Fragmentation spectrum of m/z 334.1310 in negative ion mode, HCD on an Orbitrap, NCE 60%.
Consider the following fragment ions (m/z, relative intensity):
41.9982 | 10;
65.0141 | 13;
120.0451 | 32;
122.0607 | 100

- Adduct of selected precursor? [M-H]-
- Suggest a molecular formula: C18H17N5O2
- Any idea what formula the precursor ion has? C18H16N5O2-
- Best-matching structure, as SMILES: Cc1ccc(O)cc1Nc1ccnc(Nc2cccc(C(N)=O)c2)n1
- Substance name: Lck inhibitor 2
